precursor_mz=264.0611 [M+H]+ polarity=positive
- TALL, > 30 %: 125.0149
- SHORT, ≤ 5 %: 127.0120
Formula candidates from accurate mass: C14H14ClNS (+1.0 ppm), C10H15FNO2PS (-2.6 ppm), C17H7F2N (-3.2 ppm), C12H10FN3OS (+3.7 ppm); 12 CHNOPSFCl formulas within 5 ppm
Identify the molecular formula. C14H14ClNS
What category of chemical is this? Organoheterocyclic compounds / Thienopyridines
Propose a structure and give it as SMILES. c12ccsc1CCN(Cc1ccccc1Cl)C2
Identify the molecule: ticlopidine
Instrument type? Orbitrap ID-X
Collision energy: 60% (normalized)
